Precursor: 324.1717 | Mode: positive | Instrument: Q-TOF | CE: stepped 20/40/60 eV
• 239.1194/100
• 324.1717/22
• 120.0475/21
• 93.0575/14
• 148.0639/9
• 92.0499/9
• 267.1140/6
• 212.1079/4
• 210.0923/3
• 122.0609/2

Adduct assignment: [M+H]+
Candidate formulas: C18H26ClNO2 (-2.4 ppm), C19H21N3O2 (+3.2 ppm), C13H23F2N3O4 (-3.8 ppm), C14H27FNO4P (-5.4 ppm); 27 CHNOPSFCl formulas within 10 ppm
Assigned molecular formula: C19H21N3O2
Precursor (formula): C19H22N3O2+
Assigned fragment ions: 267.1140 C16H15N2O2+, 239.1194 C15H15N2O+, 148.0639 C8H8N2O+, 93.0575 C6H7N+, 92.0499 C6H6N+
Output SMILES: Cc1ccc(C(=O)NC(Cc2ccccc2)C(=O)NC2CC2)cn1
Which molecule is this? N-cyclopropyl-2-[(6-methylpyridin-3-yl)formamido]-3-phenylpropanamide
